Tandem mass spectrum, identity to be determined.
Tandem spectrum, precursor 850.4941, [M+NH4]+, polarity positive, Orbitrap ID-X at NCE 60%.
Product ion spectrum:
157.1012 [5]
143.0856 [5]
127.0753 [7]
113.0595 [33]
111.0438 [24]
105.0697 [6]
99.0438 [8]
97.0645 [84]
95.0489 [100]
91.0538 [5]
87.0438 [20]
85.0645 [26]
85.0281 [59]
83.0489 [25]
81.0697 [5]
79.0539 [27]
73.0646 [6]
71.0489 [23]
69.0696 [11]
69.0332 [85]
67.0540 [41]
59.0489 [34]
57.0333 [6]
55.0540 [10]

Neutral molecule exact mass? 832.4609. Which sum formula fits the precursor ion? C45H72NO14+. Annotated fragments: 113.0595 C6H9O2+, 97.0645 C6H9O+, 95.0489 C6H7O+, 85.0281 C4H5O2+, 79.0539 C6H7+, 69.0332 C4H5O+, 67.0540 C5H7+, 59.0489 C3H7O+. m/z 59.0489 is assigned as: C3H7O+. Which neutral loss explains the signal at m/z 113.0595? C39H63NO12. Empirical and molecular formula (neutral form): C45H68O14. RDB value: 12. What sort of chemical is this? Steroids and steroid derivatives / Steroid esters. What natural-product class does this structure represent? Terpenoids; Steroids; Pregnane steroids. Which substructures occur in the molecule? ester, ketone, alcohol, methoxy, epoxide, steroid-type tetracycle. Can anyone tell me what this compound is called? Marsdenoside B. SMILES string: CC=C(C)C(=O)OC1C2C3(C)CCC(OC4CC(OC)C(OC5OC(C)C(O)C(OC)C5O)C(C)O4)CC3CCC23OC32CCC(C(C)=O)C2(C)C1OC(=O)C(C)=CC.
